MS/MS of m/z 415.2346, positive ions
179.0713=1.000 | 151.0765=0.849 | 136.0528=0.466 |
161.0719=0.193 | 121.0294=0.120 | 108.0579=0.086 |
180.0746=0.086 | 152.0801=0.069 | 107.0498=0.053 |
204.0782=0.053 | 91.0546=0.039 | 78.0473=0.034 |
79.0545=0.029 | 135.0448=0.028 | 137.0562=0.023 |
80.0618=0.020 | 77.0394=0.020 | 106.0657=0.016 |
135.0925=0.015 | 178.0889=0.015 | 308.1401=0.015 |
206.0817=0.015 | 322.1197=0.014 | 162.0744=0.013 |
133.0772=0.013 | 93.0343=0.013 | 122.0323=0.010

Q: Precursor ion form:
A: [M+H]+
Q: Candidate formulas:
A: C22H30N4O4 (+1.5 ppm), C16H39N4O2PS2 (+5.1 ppm), C18H36ClFN2O5 (-5.7 ppm), C18H26N10O2 (+8.0 ppm), C21H35ClF4O (-9.5 ppm); 82 CHNOPSFCl formulas within 10 ppm
Q: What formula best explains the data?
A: C22H30N4O4
Q: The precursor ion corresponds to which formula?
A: C22H31N4O4+
Q: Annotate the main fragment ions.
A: 204.0782 C10H10N3O2+; 179.0713 C10H11O3+; 161.0719 C9H9N2O+; 151.0765 C9H11O2+; 107.0498 C7H7O+; 91.0546 C7H7+
Q: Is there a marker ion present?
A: 135.0448 = methylenedioxybenzyl or methoxybenzoyl
Q: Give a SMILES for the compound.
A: COc1cc(C)c(C(=O)NCC2CCn3ncc(C(=O)NC(C)C)c3C2)cc1OC
Q: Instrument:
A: Bruker timsTOF Pro 2
Q: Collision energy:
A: 60 eV
Q: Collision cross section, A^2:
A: 202.6
